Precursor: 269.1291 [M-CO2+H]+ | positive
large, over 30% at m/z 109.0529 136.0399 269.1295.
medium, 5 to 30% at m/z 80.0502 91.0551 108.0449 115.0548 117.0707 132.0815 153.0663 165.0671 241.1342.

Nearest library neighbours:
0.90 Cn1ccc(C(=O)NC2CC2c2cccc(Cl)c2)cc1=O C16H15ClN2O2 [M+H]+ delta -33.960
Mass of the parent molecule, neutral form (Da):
312.1110
Which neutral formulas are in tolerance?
C10H22ClN4O3P (-0.5 ppm), C17H16N2O4 (+2.1 ppm), C11H17N6O3P (+5.4 ppm), C12H16F4N2O3 (+6.2 ppm), C13H22ClFO5 (-7.5 ppm); 53 CHNOPSFCl formulas within 10 ppm
What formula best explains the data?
C17H16N2O4
Diagnostic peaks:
91.0551 = benzyl/tropylium
Give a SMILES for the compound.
c1ccc([N+](=O)[O-])cc1CCC(=O)N1CCOc2ccccc21
MS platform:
Bruker timsTOF Pro 2
Which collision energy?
20/40/60 eV combined
Collision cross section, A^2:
157.0
